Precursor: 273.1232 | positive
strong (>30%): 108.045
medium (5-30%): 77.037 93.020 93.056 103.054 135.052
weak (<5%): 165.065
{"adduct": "[M+H-H2O]+", "formula": "C15H18N2O4", "fragments": "108.045 C6H6NO+, 103.054 C8H7+, 93.020 C5H3NO+, 77.037 C6H5+", "groups": "carboxylic acid; amide; methoxy; pyridine; piperidine", "smiles": "COc1ccnc(C(=O)N2CCC3(CC2)CC3C(=O)O)c1", "instrument": "Bruker timsTOF Pro 2", "collision_energy": "40 eV", "ccs": "157.6"}
